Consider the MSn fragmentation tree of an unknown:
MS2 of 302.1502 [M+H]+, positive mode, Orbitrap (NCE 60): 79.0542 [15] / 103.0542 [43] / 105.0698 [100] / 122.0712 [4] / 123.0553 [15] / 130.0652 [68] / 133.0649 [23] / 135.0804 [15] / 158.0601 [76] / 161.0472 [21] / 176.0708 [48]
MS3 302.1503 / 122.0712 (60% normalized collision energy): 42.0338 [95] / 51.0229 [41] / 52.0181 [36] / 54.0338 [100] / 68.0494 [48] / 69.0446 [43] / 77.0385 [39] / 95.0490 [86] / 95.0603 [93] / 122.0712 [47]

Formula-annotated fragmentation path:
C16H20N3O3+, minus C10H12O3 gives C6H8N3+
Q: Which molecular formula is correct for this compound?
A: C16H19N3O3
Q: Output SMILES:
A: CCc1onc(C)c1NC(=O)N1CCc2ccc(O)cc2C1
